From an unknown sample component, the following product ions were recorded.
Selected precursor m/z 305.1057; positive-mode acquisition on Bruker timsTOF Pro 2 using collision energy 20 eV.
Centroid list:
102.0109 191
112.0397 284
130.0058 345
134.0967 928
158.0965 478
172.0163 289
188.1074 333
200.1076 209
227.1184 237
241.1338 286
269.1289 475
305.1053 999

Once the [M+H]+ adduct is accounted for, M = 305.1057 - 1.0073 = 304.0984 Da.
Mass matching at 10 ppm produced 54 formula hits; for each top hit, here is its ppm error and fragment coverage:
C12H18FN2O4P -1.3 ppm, 88%
C16H17ClN2O2 +1.9 ppm, 100%
C15H17N2O3P +2.4 ppm, 88%
The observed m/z 269.1289 matches C16H17N2O2+, which is contained in C16H17ClN2O2 and absent from C15H17N2O3P.
Going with C16H17ClN2O2 here - most fragments fit it, +1.9 ppm off, RDBE 9.
Going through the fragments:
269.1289 C16H17N2O2+, loss of hydrogen chloride (ClH)
241.1338 C15H17N2O+, loss of CHClO
188.1074 C12H14NO+, loss of C4H4ClNO
172.0163 C7H7ClNO2+, loss of C9H11N
158.0965 C11H12N+, loss of C5H6ClNO2
134.0967 C9H12N+, loss of C7H6ClNO2
130.0058 C5H5ClNO+, loss of C11H13NO
Bond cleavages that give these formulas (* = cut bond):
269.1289 *c1onc(C)c1CCC(=O)N(CC=C)c1ccccc1
188.1074 *CCC(=O)N(CC=C)c1ccccc1
172.0163 *C(=O)CCc1c(C)noc1Cl
134.0967 *N(CC=C)c1ccccc1
Formula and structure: C16H17ClN2O2; C=CCN(C(=O)CCc1c(C)noc1Cl)c1ccccc1
